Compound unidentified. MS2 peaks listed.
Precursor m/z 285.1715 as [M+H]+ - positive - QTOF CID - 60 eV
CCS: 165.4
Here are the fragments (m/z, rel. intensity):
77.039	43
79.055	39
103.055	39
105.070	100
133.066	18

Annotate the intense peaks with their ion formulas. 133.066 C9H9O+, 105.070 C8H9+, 103.055 C8H7+, 77.039 C6H5+
What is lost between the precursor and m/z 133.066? C7H12N4
Neutral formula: C16H20N4O
RDBE: 9
Proposed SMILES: Cc1ccc(C(=O)N2CCCCC2c2nc[nH]n2)c(C)c1
